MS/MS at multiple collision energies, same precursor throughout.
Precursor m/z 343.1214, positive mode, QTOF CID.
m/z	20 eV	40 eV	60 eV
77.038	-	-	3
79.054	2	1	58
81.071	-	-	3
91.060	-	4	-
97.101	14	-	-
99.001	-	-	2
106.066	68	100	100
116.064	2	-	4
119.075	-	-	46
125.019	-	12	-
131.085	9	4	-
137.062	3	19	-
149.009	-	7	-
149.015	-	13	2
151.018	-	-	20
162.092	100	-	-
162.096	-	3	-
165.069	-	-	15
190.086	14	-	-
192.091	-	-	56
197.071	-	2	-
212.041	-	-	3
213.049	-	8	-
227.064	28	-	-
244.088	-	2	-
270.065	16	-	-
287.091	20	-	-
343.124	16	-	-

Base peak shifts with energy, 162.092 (C10H12NO+) first, then 106.066 (C7H8N+) at the top of the ramp.
Question: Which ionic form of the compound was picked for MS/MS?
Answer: [M+H-CH3OH]+
Question: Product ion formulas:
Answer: 190.086 C11H12NO2+; 162.092 C10H12NO+; 149.015 C9H6Cl+; 119.075 C8H9N+; 106.066 C7H8N+; 79.054 C6H7+
Question: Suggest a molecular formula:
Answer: C20H23ClN2O3
Question: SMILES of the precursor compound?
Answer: CCC(=O)NC(C(=O)NCC(OC)c1ccc(Cl)cc1)c1ccccc1
